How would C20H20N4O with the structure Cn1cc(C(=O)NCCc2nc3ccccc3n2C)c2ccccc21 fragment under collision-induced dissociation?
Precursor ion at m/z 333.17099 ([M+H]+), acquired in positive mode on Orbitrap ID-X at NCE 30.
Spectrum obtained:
[pico 158.06009 intens. 1.00 = C10H8NO+, pico 159.09172 intens. 0.54 = C10H11N2+, pico 202.09776 intens. 0.09 = C11H12N3O+, pico 333.17145 intens. 0.08 = C20H21N4O+]
